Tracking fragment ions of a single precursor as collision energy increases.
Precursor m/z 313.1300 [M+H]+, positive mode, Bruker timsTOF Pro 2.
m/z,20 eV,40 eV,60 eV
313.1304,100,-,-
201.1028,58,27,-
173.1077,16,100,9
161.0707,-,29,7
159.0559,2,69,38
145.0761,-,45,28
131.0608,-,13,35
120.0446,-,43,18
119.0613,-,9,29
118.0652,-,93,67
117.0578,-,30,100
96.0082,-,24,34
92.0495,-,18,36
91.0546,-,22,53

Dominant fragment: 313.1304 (C16H17N4O3+) at low energy, 117.0578 (C8H7N+) at high energy.
Which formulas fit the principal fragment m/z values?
201.1028 C12H13N2O+, 173.1077 C11H13N2+, 161.0707 C9H9N2O+, 159.0559 C9H7N2O+, 145.0761 C9H9N2+, 131.0608 C8H7N2+, 120.0446 C7H6NO+, 119.0613 C7H7N2+
Determine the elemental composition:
C16H16N4O3
Structure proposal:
O=C(NC1CC(=O)N(C2CC2)C1c1cccnc1)c1ccon1
